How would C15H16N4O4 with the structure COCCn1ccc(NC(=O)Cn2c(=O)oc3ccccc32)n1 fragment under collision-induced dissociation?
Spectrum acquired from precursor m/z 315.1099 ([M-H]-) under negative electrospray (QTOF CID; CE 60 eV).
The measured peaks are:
S (> 30 %): 93.034, 118.030 [C7H4NO-], 120.046 [C7H6NO-], 134.025 [C7H4NO2-]
M (5–30 %): 90.034 [C6H4N-]
W (≤ 5 %): 92.024 [C4H2N3-], 108.021 [C4H2N3O-], 157.043
